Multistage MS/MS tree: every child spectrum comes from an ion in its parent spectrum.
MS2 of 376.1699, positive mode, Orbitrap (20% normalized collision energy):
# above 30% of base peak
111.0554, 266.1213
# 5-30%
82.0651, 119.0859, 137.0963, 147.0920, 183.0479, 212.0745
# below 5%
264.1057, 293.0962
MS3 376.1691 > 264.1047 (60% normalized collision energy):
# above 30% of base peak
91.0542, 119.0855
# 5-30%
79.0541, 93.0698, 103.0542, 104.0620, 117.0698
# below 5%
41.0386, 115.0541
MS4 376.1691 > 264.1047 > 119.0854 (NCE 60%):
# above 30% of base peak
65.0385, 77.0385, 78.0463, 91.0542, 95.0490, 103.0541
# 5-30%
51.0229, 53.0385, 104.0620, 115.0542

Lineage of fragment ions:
C19H26N3O3S+ -(C5H8N2O)-> C14H18NO2S+ -(C5H7NO2S)-> C9H11+
Give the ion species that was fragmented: [M+H]+
So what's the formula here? C19H25N3O3S
Output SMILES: Cc1cnc(OC2CCN(S(=O)(=O)c3c(C)cc(C)cc3C)CC2)nc1
